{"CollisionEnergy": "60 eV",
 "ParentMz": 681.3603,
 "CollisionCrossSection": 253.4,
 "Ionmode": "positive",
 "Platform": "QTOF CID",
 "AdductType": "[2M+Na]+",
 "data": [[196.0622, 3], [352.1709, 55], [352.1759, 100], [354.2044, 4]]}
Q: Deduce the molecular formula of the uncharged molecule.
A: C17H23N5O2
Q: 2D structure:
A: CCC(C)NC(=O)c1cccc(CNC(=O)CCn2cncn2)c1
Q: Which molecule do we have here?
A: N-(butan-2-yl)-3-{[3-(1H-1,2,4-triazol-1-yl)propanamido]methyl}benzamide
